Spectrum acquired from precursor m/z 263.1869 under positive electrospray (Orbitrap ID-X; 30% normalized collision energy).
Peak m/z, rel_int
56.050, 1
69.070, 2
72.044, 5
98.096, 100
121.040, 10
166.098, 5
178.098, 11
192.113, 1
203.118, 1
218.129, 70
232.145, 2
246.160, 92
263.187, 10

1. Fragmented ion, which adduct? [M+H]+
2. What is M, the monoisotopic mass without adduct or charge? 262.1794
3. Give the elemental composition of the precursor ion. C14H23N4O+
4. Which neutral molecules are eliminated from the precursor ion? H3N (ammonia) to 246.160, C2H7N (dimethylamine or ethylamine) to 218.129
5. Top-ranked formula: C14H22N4O
6. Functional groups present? amide, primary amine, pyridine, pyrrolidine
7. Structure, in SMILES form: CN(C)C(=O)c1ccc(N2CCC(CCN)C2)nc1
8. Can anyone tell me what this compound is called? 6-[3-(2-aminoethyl)pyrrolidin-1-yl]-N,N-dimethylpyridine-3-carboxamide
